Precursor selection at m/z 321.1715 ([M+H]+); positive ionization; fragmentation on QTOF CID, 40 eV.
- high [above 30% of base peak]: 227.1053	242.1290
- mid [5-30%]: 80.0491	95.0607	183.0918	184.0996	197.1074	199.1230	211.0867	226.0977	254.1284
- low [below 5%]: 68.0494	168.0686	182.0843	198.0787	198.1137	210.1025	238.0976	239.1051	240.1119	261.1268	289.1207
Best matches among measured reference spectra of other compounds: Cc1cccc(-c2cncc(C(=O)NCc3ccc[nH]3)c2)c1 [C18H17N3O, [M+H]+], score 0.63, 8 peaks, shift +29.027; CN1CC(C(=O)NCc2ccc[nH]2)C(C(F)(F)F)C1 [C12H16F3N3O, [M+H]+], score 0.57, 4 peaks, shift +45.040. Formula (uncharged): C19H20N4O. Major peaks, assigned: 242.1290 C14H16N3O+, 227.1053 C13H13N3O+, 226.0977 C13H12N3O+, 184.0996 C12H12N2+, 183.0918 C12H11N2+. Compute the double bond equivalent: 12. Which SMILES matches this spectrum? CN(C)c1ccc(-c2cncc(C(=O)NCc3ccc[nH]3)c2)cc1.
